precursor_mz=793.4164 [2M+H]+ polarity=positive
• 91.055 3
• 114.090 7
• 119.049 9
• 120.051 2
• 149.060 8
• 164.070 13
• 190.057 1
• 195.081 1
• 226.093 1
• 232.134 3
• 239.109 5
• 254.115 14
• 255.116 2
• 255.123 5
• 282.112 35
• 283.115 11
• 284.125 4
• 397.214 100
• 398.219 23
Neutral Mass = 396.2049
Formula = C23H28N2O4
Fragments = 397.214 C23H29N2O4+; 282.112 C17H16NO3+; 164.070 C9H10NO2+; 149.060 C9H9O2+; 119.049 C8H7O+
Diagnostic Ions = 91.055 = benzyl/tropylium
Smiles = CC1CN(Cc2ccc(C(=O)NCc3ccc4c(c3)OCCO4)cc2)CC(C)O1
Instrument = Bruker timsTOF Pro 2
Collision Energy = 60 eV
Ccs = 280.2
